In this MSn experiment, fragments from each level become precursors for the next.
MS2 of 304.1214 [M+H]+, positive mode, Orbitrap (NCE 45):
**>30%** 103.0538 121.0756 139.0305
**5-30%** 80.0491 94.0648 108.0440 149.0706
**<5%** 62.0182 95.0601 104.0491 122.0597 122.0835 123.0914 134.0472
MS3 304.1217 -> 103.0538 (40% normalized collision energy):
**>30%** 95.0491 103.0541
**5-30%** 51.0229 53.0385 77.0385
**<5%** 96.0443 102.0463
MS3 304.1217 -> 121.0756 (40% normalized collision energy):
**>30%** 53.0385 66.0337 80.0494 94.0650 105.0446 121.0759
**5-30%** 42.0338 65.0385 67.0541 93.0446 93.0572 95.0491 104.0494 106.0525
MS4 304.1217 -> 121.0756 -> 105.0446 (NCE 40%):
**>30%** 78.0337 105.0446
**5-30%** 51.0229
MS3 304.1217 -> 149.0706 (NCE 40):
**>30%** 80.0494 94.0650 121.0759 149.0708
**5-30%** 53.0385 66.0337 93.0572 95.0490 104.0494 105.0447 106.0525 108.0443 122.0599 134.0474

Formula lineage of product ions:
C16H19ClN3O+ -(C8H12ClN3O)-> C8H7+
C16H19ClN3O+ -(C9H10ClNO)-> C7H9N2+ -(CH4)-> C6H5N2+
C16H19ClN3O+ -(C8H10ClN)-> C8H9N2O+
1. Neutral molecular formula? C16H18ClN3O
2. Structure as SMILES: Cn1cc(C2CC2C(=O)NCCc2ccc(Cl)cc2)cn1
